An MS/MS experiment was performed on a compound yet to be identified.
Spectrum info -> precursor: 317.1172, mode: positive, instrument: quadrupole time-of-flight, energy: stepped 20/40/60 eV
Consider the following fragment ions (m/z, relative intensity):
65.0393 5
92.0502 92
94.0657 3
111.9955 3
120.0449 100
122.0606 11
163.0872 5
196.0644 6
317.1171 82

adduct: [M+H]+
fragments: 196.0644 C9H11ClN3+, 163.0872 C9H11N2O+, 122.0606 C7H8NO+, 120.0449 C7H6NO+, 92.0502 C6H6N+
formula: C16H17ClN4O
smiles: Cc1cncc(C(=O)N2CCN(c3ccc(Cl)cn3)CC2)c1
